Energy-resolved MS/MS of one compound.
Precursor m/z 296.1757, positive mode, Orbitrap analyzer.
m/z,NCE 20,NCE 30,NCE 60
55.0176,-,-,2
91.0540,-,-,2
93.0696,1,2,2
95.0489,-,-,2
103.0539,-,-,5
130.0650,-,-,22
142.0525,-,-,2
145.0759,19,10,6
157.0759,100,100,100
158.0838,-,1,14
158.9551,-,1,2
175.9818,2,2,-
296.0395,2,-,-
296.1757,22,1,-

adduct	[M+H]+
fragments	158.0838 C10H10N2+; 157.0759 C10H9N2+; 145.0759 C9H9N2+; 130.0650 C9H8N+
formula	C18H21N3O
name	N-{[4-(1H-imidazol-4-yl)phenyl]methyl}spiro[2.4]heptane-1-carboxamide
smiles	O=C(NCc1ccc(-c2cnc[nH]2)cc1)C1CC12CCCC2
